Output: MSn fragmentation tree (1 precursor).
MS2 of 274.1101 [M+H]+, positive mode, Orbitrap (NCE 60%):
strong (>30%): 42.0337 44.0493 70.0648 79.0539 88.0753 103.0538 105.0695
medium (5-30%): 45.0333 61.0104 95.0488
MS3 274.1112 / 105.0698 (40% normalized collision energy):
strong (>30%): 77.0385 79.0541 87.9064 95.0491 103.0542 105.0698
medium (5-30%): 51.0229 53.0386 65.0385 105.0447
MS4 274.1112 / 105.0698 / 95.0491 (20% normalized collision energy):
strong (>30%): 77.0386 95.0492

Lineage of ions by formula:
C12H20NO4S+, minus C4H11NO4S gives C8H9+
Formula: C12H19NO4S
Smiles: c1cc(C)cc(C)c1S(=O)(=O)N(CCO)CCO
